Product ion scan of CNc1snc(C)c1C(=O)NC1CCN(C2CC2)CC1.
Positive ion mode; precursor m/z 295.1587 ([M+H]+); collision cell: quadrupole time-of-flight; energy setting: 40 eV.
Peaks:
    70.0655; 3 "C4H8N+"
    82.0291; 5 "C4H4NO+"
    84.9745; 3
    86.0063; 11
    114.0012; 12
    124.1125; 19 "C8H14N+"
    141.1392; 16 "C8H17N2+"
    155.0280; 100 "C6H7N2OS+"
    157.0250; 6
